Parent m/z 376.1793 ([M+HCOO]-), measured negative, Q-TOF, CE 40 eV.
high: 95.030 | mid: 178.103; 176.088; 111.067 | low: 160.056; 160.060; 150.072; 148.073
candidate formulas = C17H22FN5O (+0.8 ppm), C19H26ClN3 (-1.3 ppm), C14H23F2N5O2 (-2.7 ppm), C11H24F3N5O3 (-6.1 ppm), C13H28ClF2N3O2 (-8.2 ppm); 26 CHNOPSFCl formulas within 10 ppm
formula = C17H22FN5O
fragments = 178.103 C11H13FN-, 176.088 C11H11FN-, 160.056 C10H7FN-, 111.067 C4H7N4-, 95.030 C6H4F-
smiles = CC(C)c1nnnn1CC(=O)N(C)C(c1ccc(F)cc1)C1CC1
